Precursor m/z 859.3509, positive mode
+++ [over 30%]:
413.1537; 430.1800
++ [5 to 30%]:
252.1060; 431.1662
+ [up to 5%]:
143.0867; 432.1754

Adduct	[2M+H]+
Formula	C22H27N3O4S
Fragments	252.1060 C13H18NO2S+
Smiles	CCS(=O)(=O)N1CCC(C(=O)NCc2ccc(C(N)=O)cc2)(c2ccccc2)CC1
Name	N-[(4-carbamoylphenyl)methyl]-1-(ethanesulfonyl)-4-phenylpiperidine-4-carboxamide
Instrument	Bruker timsTOF Pro 2
Collision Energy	40 eV
Ccs	287.6
